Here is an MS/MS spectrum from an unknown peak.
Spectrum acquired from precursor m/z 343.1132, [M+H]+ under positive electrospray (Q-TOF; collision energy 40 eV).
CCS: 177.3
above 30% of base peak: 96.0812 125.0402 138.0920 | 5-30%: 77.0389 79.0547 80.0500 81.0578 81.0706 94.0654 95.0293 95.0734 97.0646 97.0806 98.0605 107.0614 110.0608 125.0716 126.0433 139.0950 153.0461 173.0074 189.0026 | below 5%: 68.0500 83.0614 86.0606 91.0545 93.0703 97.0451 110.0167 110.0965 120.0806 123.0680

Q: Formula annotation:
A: C15H19FN2O4S
Q: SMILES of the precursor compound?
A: CCC(NS(=O)(=O)c1ccc(F)c(OC)c1)c1c(C)noc1C
